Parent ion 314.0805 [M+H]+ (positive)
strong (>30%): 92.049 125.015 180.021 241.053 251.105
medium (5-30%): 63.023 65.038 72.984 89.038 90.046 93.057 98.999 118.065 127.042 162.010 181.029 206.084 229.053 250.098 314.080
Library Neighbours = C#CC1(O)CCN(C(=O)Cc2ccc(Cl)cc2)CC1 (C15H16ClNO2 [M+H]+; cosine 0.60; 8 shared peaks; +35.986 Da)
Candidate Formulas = C7H14Cl2FN9 (-0.3 ppm), C15H12ClN5O (+0.6 ppm), C12H13ClFN5O2 (-3.1 ppm), C13H17ClN3O2P (-4.7 ppm), C10H12ClF4N5 (+4.8 ppm); 28 CHNOPSFCl formulas within 5 ppm
Formula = C15H12ClN5O
Smiles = O=C(NCc1ccccc1Cl)c1nnn(-c2ccccc2)n1
Instrument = Orbitrap ID-X, MSn scans merged into one pseudo-MS2
Collision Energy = merged NCE 15/20/40/60
